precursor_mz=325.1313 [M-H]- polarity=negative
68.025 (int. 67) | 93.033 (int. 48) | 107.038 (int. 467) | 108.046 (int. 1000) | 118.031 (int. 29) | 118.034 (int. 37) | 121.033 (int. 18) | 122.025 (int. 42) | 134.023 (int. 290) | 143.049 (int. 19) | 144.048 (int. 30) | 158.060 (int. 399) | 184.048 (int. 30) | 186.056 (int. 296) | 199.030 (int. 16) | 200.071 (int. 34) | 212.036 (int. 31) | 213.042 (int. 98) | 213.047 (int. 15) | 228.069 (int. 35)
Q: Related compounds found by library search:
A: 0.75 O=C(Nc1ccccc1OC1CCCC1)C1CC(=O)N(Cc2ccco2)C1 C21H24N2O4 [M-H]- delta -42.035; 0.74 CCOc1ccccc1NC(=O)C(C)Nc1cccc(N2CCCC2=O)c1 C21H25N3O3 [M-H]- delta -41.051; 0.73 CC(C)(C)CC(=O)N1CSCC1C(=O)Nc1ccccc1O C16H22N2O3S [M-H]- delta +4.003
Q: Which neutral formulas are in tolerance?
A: C10H18N10OS (0.0 ppm), C17H18N4O3 (+2.1 ppm), C10H23FN6OS2 (+8.3 ppm); 45 CHNOPSFCl formulas within 10 ppm
Q: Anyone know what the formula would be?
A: C17H18N4O3
Q: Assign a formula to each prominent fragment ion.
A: 186.056 C11H8NO2-; 134.023 C7H4NO2-; 108.046 C6H6NO-
Q: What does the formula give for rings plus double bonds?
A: 11
Q: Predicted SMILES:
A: Cc1cc(C(=O)Nc2cccc(OCCn3cncn3)c2)c(C)o1
Q: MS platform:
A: Bruker timsTOF Pro 2
Q: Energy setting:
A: 60 eV
Q: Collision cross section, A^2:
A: 181.3
